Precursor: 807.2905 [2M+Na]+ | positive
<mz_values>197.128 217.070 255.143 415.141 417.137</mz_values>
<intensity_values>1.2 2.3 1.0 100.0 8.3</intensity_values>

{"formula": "C20H25ClN2O4", "smiles": "O=C(C1CC(=O)N(c2ccccc2Cl)C1)N1CCOCC2(CCOCC2)C1", "instrument": "Bruker timsTOF Pro 2", "collision_energy": "60 eV", "ccs": "267.0"}
